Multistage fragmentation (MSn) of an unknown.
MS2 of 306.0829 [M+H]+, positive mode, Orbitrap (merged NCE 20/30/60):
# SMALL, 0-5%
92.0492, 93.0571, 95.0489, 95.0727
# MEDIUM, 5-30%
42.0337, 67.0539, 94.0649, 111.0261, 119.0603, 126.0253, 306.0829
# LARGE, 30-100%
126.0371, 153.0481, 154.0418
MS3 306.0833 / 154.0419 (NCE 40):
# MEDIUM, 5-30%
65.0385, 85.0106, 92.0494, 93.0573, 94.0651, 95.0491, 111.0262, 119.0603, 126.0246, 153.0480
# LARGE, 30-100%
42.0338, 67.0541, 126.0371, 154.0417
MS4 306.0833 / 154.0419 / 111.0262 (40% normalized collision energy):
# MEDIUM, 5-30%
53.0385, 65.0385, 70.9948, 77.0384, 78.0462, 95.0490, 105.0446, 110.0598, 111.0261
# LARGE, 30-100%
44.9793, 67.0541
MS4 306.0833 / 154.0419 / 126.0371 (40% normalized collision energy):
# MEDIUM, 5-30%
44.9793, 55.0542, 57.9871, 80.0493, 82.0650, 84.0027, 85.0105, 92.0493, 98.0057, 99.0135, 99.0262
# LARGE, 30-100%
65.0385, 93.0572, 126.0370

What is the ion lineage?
C15H17ClN3S+, minus C7H8N2S gives C8H9ClN+
Question: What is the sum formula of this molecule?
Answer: C15H16ClN3S
Question: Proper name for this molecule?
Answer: 4,5,6,7-tetrahydro-1,3-benzothiazol-2(3H)-one [1-(4-chlorophenyl)ethylidene]hydrazone
Question: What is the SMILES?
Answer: CC(=NNc1nc2c(s1)CCCC2)c1ccc(Cl)cc1
